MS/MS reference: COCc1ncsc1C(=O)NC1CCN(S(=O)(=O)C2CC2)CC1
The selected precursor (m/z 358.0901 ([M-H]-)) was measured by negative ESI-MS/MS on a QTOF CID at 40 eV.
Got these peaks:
(101.0068, 1000)
(128.0174, 280) C5H6NOS-
(68.9806, 140) C3HS-
(146.0257, 25)
Ion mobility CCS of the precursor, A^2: 183.2
